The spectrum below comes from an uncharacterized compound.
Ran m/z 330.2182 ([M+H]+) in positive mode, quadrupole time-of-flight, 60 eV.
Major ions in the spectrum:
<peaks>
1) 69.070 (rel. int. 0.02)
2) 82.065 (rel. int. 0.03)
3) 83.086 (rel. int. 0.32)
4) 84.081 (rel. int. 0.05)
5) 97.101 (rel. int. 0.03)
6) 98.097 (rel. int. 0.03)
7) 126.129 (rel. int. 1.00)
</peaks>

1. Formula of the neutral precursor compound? C19H27N3O2
2. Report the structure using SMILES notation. CC1CC(C)CN(CC(=O)Nc2cccc(N3CCCC3=O)c2)C1
